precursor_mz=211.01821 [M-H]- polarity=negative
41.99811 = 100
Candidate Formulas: C8H8N2O3S (-0.4 ppm), C7H10ClFO4 (+1.5 ppm), C6H2F2N6O (-1.6 ppm), C6H10FO5P (+2.3 ppm), C8H6ClFN4 (-4.8 ppm); 9 CHNOPSFCl formulas within 5 ppm
Formula: C8H8N2O3S
Diagnostic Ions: 41.99811 = cyanate
Class: Benzene and substituted derivatives / Sulfanilides
Smiles: O=C1CN(c2ccccc2)S(=O)(=O)N1
Name: PTP1B-IN-1
Instrument: Orbitrap ID-X
Collision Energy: 60% (normalized)
